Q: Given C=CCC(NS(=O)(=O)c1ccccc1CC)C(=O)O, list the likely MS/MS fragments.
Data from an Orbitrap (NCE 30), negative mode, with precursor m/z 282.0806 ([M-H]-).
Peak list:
63.9619 52 O2S-
72.0085 38 C2H2NO2-
107.0168 23
146.0602 24
169.0321 999 C8H9O2S-
174.0550 24
184.0430 292 C8H10NO2S-
282.0799 25 C13H16NO4S-
